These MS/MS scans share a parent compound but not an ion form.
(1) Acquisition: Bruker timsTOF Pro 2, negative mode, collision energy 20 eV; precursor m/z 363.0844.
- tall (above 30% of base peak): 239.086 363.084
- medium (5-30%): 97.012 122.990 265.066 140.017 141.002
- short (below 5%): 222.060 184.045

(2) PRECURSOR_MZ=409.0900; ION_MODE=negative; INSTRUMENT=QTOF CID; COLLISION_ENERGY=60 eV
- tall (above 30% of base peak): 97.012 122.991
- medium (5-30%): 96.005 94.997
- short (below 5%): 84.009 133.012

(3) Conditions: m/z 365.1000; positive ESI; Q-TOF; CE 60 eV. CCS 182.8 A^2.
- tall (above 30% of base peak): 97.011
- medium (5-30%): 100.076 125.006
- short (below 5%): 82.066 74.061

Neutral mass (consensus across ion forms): 364.0917 from 363.0844 as [M-H]-; 364.0918 from 409.0900 as [M+HCOO]-; 364.0927 from 365.1000 as [M+H]+
Q: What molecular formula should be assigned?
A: C17H20N2O3S2
Q: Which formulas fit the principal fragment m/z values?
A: from the [M-H]- precursor, 265.066 C12H13N2O3S-, 239.086 C11H15N2O2S-, 140.017 C6H6NOS-, 122.990 C6H3OS-, 97.012 C5H5S-
Q: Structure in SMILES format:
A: C(C(=O)NCC1CN(C(=O)Cc2cccs2)CCO1)c1cccs1
